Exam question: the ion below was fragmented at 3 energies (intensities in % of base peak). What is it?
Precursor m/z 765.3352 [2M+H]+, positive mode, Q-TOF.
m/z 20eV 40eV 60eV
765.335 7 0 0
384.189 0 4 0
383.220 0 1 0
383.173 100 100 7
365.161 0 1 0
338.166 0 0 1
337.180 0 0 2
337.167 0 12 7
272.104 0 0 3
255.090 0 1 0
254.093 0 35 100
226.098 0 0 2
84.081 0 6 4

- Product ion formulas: 337.167 C19H21N4O2+, 254.093 C14H12N3O2+
- Formula: C20H22N4O4
- SMILES: Cc1ncc(C(=O)Nc2cccc(C(=O)N3CCCCC3C(=O)O)c2)c(C)n1
